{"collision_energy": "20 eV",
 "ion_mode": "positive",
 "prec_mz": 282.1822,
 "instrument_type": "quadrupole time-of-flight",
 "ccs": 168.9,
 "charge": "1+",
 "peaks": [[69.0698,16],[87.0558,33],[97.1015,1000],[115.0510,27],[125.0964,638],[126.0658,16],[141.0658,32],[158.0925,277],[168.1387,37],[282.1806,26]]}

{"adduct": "[M+H]+", "formula": "C14H23N3O3", "smiles": "COCc1noc(C(C)NC(=O)CC2CCCCC2)n1", "name": "2-cyclohexyl-N-{1-[3-(methoxymethyl)-1,2,4-oxadiazol-5-yl]ethyl}acetamide"}
